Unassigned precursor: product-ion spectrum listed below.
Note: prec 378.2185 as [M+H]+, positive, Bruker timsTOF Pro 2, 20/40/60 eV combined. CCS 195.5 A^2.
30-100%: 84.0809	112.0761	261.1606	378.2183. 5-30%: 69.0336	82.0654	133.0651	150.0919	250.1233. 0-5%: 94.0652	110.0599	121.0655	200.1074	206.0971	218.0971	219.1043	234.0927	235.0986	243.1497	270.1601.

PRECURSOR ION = C23H28N3O2+
FRAGMENTS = 261.1606 C15H21N2O2+, 250.1233 C17H16NO+, 150.0919 C9H12NO+, 133.0651 C9H9O+, 112.0761 C6H10NO+, 84.0809 C5H10N+, 82.0654 C5H8N+, 69.0336 C4H5O+
FORMULA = C23H27N3O2
RDBE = 12
SMILES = COc1ccc(C(CNC(=O)C2CCN(C)C2)c2c[nH]c3ccccc23)cc1
